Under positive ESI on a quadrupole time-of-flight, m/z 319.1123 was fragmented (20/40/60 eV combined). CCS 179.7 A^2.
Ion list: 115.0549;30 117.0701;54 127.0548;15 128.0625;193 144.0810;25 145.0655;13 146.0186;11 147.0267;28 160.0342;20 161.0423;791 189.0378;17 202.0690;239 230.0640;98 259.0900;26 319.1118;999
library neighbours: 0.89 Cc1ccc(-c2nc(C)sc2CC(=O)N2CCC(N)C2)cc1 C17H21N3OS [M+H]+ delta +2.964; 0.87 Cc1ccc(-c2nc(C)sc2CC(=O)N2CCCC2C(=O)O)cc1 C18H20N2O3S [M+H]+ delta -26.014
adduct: [M+H]+
neutral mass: 318.1038
formula: C16H18N2O3S
smiles: COC(=O)CNC(=O)Cc1sc(C)nc1-c1ccc(C)cc1
